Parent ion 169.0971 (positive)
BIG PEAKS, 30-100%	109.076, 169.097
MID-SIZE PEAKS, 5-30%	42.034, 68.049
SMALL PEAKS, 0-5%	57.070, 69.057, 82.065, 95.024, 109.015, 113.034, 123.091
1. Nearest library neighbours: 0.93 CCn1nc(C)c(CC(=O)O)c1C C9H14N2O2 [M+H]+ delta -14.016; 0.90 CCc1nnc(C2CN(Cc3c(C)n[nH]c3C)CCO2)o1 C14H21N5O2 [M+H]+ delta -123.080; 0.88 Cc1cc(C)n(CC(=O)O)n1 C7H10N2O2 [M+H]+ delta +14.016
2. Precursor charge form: [M+H]+
3. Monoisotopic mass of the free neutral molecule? 168.0899
4. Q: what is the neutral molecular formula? C8H12N2O2
5. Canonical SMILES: Cc1nn(C)cc1CCC(=O)O
6. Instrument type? Orbitrap ID-X
7. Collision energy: stepped or merged NCE 20/30/60
